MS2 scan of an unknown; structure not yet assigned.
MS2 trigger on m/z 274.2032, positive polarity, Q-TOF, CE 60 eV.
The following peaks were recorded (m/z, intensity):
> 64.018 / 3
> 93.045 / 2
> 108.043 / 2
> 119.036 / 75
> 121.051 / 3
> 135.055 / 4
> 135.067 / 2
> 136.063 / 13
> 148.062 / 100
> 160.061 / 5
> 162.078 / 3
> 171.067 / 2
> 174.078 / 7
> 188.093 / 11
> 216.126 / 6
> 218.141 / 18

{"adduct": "[M+H]+", "formula": "C15H23N5", "groups": "piperidine, pyrazole, pyrimidine", "smiles": "CC1CCN(c2ncnc3c2cnn3C(C)(C)C)CC1"}
